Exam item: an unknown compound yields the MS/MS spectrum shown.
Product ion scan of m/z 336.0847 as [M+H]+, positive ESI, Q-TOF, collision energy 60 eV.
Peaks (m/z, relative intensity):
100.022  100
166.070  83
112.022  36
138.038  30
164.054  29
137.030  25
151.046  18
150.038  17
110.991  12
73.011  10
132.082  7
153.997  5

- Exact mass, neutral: 335.0762
- Precursor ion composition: C15H18N3O2S2+
- Write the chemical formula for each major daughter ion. 166.070 C9H12NS+; 164.054 C9H10NS+; 138.038 C7H8NS+; 112.022 C5H6NS+; 100.022 C4H6NS+
- Calculated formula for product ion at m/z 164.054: C9H10NS+
- Interpret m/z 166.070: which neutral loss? C6H6N2O2S
- MolecularFormula: C15H17N3O2S2
- IHD? 9
- What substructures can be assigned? amide; thiophene; thiazole
- 2D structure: Cc1csc(C2(NC(=O)c3ccc(C(N)=O)s3)CCCC2)n1
